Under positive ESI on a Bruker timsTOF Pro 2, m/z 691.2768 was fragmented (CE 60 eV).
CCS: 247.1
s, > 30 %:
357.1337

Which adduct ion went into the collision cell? [2M+Na]+
Chemical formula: C19H18N4O2
